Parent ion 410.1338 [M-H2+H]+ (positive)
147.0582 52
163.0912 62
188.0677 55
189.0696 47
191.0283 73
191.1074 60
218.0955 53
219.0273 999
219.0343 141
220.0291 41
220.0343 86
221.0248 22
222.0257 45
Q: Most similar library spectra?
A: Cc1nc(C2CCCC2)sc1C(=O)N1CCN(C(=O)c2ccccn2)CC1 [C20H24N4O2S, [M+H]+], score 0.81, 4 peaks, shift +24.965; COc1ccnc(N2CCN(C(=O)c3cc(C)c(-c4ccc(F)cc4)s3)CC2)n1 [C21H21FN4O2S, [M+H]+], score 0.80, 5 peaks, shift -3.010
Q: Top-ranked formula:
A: C22H22FN3O2S
Q: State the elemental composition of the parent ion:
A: C22H21FN3O2S+
Q: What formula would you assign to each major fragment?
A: 219.0273 C12H8FOS+
Q: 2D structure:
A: COc1ccnc(N2CCN(C(=O)c3cc(C)c(-c4ccc(F)cc4)s3)CC2)c1
Q: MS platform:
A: Bruker timsTOF Pro 2
Q: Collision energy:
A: 40 eV
Q: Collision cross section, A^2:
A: 208.5
